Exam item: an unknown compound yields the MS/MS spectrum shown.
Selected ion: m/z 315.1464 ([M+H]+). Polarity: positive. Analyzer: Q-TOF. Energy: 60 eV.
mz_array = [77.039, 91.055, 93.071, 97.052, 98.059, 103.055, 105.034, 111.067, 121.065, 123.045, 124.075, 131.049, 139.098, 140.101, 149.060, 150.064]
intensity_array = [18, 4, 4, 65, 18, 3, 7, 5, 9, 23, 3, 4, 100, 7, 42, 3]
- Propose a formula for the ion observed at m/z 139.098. C6H11N4+
- Loss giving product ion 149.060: C7H10N4O
- Proposed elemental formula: C16H18N4O3
- Rings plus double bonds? 10
- Identify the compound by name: 2-(2,3-dihydro-1,4-benzodioxin-6-yl)-N-{5H,6H,7H,8H-[1,2,4]triazolo[4,3-a]pyridin-3-yl}acetamide
- Translate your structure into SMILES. O=C(Cc1ccc2c(c1)OCCO2)Nc1nnc2n1CCCC2
